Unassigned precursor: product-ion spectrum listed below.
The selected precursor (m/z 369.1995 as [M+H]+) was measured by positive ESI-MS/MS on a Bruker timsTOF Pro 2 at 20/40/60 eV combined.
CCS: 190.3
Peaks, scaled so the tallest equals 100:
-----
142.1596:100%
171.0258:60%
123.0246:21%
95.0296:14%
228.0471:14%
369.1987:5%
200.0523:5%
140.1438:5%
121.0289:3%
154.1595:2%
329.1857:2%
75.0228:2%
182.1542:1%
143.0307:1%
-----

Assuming [M+H]+, what neutral mass results? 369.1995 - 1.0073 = 368.1922 Da.
52 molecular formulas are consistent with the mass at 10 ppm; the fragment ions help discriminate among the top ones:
C12H26F2N8OS +1.1 ppm, 83%
C19H26F2N2O3 +2.9 ppm, 99%
C13H28N4O8 +4.1 ppm, 81%
C15H25FN8S +4.2 ppm, 89%
C14H27ClF2N6O +5.2 ppm, 82%
Fragment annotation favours C19H26F2N2O3, with a +2.9 ppm error and RDBE of 7.
Taking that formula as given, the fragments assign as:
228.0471 C10H8F2NO3+, loss of C9H19N
200.0523 C9H8F2NO2+, loss of C10H19NO
171.0258 C8H5F2O2+, loss of C11H22N2O
142.1596 C9H20N+, loss of C10H7F2NO3
140.1438 C9H18N+, loss of C10H9F2NO3
123.0246 C7H4FO+, loss of C12H23FN2O2
95.0296 C6H4F+, loss of C13H23FN2O3
Bond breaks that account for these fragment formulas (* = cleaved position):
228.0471 *C(=O)CNC(=O)c1ccccc1OC(F)F
200.0523 *CNC(=O)c1ccccc1OC(F)F
171.0258 *C(=O)c1ccccc1OC(F)F
142.1596 *N1CCC(C(C)(C)C)CC1
The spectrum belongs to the C19H26F2N2O3 compound CC(C)(C)C1CCN(C(=O)CNC(=O)c2ccccc2OC(F)F)CC1.
